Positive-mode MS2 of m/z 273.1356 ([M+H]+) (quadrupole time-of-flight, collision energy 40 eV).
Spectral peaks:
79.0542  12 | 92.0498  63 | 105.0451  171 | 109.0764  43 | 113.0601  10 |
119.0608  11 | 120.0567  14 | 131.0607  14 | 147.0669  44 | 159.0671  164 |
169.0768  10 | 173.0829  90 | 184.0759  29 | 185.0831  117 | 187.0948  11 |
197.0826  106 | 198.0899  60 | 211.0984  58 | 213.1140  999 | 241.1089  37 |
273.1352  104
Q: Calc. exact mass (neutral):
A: 272.1273
Q: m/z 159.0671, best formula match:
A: C8H7N4+
Q: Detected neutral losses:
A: C4H8O2 (C4H8O2) to 185.0831
Q: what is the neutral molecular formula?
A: C14H16N4O2
Q: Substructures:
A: ester, methoxy, pyridine
Q: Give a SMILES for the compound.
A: COC(=O)C1CCc2nnc(-c3cccnc3)n2CC1
